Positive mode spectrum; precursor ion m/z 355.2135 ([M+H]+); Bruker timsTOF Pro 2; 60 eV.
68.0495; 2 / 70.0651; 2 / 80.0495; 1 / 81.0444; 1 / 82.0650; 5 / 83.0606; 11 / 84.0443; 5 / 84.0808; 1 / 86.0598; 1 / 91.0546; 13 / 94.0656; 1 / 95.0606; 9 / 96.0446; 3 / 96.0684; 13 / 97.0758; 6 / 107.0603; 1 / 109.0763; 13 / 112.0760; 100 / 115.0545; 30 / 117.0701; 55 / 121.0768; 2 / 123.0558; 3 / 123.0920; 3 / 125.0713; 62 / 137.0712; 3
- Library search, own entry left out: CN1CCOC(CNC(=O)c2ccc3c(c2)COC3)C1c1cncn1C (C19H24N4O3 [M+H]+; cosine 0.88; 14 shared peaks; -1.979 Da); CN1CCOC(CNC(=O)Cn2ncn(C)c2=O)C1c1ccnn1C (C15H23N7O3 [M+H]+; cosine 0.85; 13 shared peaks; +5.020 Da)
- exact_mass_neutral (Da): 354.2056
- Formulas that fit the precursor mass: C15H29F3N4S (-0.8 ppm), C14H32Cl2N6 (-0.9 ppm), C20H26N4O2 (+1.8 ppm), C17H36ClO3P (-8.0 ppm); 41 CHNOPSFCl formulas within 10 ppm
- Which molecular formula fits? C20H26N4O2
- Interpreted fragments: 125.0713 C6H9N2O+; 117.0701 C9H9+; 115.0545 C9H7+; 112.0760 C6H10NO+; 96.0684 C5H8N2+
- Annotated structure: CN1CCOC(CNC(=O)C2(c3ccccc3)CC2)C1c1cncn1C
